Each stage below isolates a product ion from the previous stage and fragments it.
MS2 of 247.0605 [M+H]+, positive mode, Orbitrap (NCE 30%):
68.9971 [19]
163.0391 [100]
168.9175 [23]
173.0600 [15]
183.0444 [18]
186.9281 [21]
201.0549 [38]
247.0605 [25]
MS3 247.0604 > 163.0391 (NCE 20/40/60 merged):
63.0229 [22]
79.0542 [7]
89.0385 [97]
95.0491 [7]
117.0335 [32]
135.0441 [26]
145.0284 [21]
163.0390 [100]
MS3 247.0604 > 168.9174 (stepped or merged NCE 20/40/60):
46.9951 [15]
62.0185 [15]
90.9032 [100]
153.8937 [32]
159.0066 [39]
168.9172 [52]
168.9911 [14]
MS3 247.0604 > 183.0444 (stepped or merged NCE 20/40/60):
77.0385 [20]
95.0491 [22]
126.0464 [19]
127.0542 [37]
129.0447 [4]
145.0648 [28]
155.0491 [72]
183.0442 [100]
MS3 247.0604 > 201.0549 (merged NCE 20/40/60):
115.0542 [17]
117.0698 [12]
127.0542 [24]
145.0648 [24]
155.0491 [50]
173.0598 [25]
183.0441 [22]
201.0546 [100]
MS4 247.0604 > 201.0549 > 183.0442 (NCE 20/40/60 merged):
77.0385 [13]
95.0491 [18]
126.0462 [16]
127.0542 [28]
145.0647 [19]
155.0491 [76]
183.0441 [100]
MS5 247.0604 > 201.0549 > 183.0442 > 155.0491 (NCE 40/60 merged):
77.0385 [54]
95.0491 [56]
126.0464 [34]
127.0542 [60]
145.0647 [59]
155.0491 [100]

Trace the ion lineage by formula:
C13H11O5+ -(CH4O3)-> C12H7O2+
C13H11O5+ -(CH2O2)-> C12H9O3+ -(H2O)-> C12H7O2+ -(CO)-> C11H7O+
- Formula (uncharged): C13H10O5
- From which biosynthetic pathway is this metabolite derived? Shikimates and Phenylpropanoids / Styrylpyrones
- Deduced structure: O=c1cc(O)cc(C=Cc2ccc(O)c(O)c2)o1
- Compound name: hispidin
